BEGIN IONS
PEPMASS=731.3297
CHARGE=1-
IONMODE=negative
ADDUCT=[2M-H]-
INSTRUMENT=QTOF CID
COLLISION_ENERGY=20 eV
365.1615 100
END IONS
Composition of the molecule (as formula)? C20H22N4O3.
